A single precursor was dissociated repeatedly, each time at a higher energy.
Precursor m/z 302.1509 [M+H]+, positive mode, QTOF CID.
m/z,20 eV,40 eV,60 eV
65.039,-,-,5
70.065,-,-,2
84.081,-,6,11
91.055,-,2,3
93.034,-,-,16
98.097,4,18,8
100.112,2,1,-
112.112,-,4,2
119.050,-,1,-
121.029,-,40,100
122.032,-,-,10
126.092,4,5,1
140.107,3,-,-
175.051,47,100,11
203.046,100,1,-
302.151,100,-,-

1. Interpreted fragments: 203.046 C10H7N2O3+, 175.051 C9H7N2O2+, 98.097 C6H12N+, 93.034 C6H5O+, 84.081 C5H10N+
2. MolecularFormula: C16H19N3O3
3. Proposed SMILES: O=C(COc1ccccc1-c1nnco1)N1CCCCCC1
